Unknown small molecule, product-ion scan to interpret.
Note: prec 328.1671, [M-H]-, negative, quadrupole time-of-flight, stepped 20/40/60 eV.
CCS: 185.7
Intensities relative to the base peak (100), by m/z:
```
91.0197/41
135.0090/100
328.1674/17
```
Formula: C18H23N3O3
Smiles: C(=O)(c1c(O)cccc1O)N1CCC(Cn2nc(C)cc2C)CC1
